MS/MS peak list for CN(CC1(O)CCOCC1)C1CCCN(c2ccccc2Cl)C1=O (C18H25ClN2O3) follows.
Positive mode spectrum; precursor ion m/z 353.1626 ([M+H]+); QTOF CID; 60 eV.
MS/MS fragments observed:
**moderate (5 to 30%)** 130.066 98.061 97.066 208.053 126.092 111.000 140.027 79.055 144.081 77.040 80.050 125.084 96.058 127.100 67.055
**intense (over 30%)** 82.066 180.058 84.081 138.011 96.081
Ion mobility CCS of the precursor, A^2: 181.8
